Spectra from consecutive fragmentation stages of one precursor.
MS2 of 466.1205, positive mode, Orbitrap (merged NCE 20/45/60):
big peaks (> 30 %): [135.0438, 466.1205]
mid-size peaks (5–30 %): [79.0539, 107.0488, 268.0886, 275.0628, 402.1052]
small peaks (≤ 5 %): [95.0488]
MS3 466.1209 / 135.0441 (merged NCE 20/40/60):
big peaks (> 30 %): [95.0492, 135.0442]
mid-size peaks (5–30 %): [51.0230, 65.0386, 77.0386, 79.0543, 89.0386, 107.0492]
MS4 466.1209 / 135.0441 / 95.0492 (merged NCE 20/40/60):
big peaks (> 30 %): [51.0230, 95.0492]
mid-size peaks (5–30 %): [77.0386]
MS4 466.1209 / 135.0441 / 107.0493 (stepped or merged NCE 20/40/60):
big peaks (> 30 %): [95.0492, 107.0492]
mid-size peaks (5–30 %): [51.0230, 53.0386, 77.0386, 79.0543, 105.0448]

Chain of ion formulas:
C29H21ClNO3+, minus C21H14ClNO gives C8H7O2+, minus C2O gives C6H7O+
C29H21ClNO3+, minus C21H14ClNO gives C8H7O2+, minus CO gives C7H7O+
Question: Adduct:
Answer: [M+H]+
Question: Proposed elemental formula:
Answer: C29H20ClNO3
Question: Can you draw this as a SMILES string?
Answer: O=C(O)c1cccc(CN2C(=O)C(=C(c3ccccc3)c3ccc(Cl)cc3)c3ccccc32)c1
